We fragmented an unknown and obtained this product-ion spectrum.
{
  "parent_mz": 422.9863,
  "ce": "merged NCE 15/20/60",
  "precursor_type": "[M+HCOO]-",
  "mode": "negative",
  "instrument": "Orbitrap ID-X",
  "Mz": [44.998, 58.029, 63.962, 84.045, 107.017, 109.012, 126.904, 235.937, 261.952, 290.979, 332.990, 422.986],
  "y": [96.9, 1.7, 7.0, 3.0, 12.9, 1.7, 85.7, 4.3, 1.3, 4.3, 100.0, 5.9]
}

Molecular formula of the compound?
C12H12FIN2O3
Structure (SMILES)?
CC(=O)NCC1CN(c2ccc(I)c(F)c2)C(=O)O1
